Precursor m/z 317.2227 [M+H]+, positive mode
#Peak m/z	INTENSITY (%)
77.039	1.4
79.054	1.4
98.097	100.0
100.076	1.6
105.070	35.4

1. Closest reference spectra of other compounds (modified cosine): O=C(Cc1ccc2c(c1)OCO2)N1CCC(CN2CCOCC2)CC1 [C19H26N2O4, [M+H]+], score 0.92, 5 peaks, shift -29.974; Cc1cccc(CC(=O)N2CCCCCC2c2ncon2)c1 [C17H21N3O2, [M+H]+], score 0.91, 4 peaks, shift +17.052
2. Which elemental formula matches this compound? C19H28N2O2
3. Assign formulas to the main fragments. 105.070 C8H9+, 98.097 C6H12N+
4. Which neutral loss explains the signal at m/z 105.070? C11H20N2O2
5. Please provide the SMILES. Cc1ccccc1CC(=O)N1CCC(CN2CCOCC2)CC1
6. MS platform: Bruker timsTOF Pro 2
7. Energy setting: 40 eV
8. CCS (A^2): 169.3
